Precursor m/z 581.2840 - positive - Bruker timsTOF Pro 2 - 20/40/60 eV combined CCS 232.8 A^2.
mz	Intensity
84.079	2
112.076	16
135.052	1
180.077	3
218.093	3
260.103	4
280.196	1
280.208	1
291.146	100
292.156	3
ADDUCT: [2M+H]+
FORMULA: C14H18N4O3
FRAGMENTS: 291.146 C14H19N4O3+, 260.103 C13H14N3O3+, 112.076 C6H10NO+
GROUPS: amide, lactam, pyrimidine
SMILES: CN1C(=O)CCC1CNC(=O)c1cc(=O)[nH]c(C2CC2)n1
